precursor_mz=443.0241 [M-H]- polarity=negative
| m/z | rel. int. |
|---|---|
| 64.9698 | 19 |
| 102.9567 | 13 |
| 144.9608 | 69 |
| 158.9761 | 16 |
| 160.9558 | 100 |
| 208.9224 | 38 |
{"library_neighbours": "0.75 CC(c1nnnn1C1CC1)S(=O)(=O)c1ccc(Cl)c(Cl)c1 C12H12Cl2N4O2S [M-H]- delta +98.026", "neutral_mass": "444.0313", "formula": "C18H18Cl2N2O5S", "precursor_ion": "C18H17Cl2N2O5S-", "fragments": "64.9698 HO2S-", "smiles": "COc1ccc(NC(=O)c2cc(S(=O)(=O)N3CCOCC3)c(Cl)cc2Cl)cc1", "instrument": "Orbitrap ID-X", "collision_energy": "NCE 60%"}
